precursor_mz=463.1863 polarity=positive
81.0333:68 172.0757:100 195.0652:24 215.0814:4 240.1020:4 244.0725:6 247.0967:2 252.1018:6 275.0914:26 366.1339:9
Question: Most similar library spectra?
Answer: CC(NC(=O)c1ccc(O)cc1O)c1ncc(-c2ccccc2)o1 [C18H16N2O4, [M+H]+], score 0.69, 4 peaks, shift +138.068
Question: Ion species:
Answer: [M+H]+
Question: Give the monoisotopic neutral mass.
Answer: 462.1791
Question: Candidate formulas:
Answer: C26H26N2O6 (-0.1 ppm), C17H36FN2O5PS2 (+0.6 ppm), C22H30F3O5P (+1.6 ppm), C21H26F4N2O5 (+2.7 ppm); 124 CHNOPSFCl formulas within 5 ppm
Question: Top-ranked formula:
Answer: C26H26N2O6
Question: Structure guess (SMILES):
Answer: COc1cc(C(=O)N(Cc2ccco2)Cc2cc3ccc(C)cc3[nH]c2=O)cc(OC)c1OC
Question: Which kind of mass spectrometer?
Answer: Orbitrap ID-X
Question: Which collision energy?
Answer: NCE 30
